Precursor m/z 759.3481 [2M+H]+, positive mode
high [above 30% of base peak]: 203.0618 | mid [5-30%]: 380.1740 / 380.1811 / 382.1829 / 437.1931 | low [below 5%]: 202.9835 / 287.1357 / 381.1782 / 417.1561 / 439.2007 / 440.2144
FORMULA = C22H22FN3O2
NAME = 1-[1-(4-fluorophenyl)-5-methyl-1H-pyrazole-4-carbonyl]-4-phenoxypiperidine
SMILES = Cc1c(C(=O)N2CCC(Oc3ccccc3)CC2)cnn1-c1ccc(F)cc1
INSTRUMENT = Bruker timsTOF Pro 2
COLLISION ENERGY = 60 eV
CCS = 280.9
